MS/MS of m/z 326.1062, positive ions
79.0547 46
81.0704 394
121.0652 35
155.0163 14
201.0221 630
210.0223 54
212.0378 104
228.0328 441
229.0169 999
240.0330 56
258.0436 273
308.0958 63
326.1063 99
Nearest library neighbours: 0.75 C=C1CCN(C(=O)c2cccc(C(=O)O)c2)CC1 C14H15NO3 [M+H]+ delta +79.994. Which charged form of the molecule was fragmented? [M+H]+. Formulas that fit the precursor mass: C15H19NO5S (+1.6 ppm), C16H15N5OS (-2.5 ppm), C10H17ClF5N3O (+2.7 ppm), C16H12FN5O2 (+4.4 ppm); 58 CHNOPSFCl formulas within 10 ppm. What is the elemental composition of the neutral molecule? C15H19NO5S. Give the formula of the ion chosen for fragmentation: C15H20NO5S+. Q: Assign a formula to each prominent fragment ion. 258.0436 C10H12NO5S+, 229.0169 C9H9O5S+, 228.0328 C9H10NO4S+, 201.0221 C8H9O4S+, 81.0704 C6H9+. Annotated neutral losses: C5H8 (isoprene (C5H8)) to 258.0436. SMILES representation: COc1ccc(S(=O)(=O)N2CC=C(C)CC2)c(CC(=O)O)c1. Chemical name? 2-{5-methoxy-2-[(4-methyl-1,2,3,6-tetrahydropyridin-1-yl)sulfonyl]phenyl}acetic acid. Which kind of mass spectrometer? Bruker timsTOF Pro 2. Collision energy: 20 eV. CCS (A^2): 167.7.
